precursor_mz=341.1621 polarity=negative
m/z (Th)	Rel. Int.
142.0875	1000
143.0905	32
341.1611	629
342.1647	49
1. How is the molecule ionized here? [M-H]-
2. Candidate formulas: C18H22N4O3 (+0.5 ppm), C10H26N6O5S (+2.4 ppm), C15H23FN4O4 (-2.8 ppm), C18H25ClF2N2 (+5.7 ppm), C13H28F2N4S2 (-8.7 ppm); 48 CHNOPSFCl formulas within 10 ppm
3. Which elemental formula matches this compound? C18H22N4O3
4. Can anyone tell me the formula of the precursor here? C18H21N4O3-
5. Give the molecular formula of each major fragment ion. 142.0875 C7H12NO2-
6. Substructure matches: carboxylic acid; amide; benzene ring; piperidine
7. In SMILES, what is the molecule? Cc1c(CC(=O)N2CCCC(C)(C(=O)O)C2)nnn1-c1ccccc1
8. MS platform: Bruker timsTOF Pro 2
9. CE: 20 eV
10. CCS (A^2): 180.8
